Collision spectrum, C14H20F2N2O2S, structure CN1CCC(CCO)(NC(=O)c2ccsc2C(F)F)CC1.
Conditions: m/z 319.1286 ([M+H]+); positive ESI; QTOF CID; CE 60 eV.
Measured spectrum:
tall (above 30% of base peak) at m/z 77.039,79.056,81.071 [C6H9+],96.082 [C6H10N+],110.007,112.113 [C7H14N+],132.993 [C5H3F2S+],138.002,160.988 [C6H3F2OS+].
medium (5-30%) at m/z 70.066 [C4H8N+],82.065 [C5H8N+],91.056,94.066,108.081 [C7H10N+],109.090 [C7H11N+],110.991,112.987,124.113 [C8H14N+],139.998,158.008.
Ion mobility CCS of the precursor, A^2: 168.7
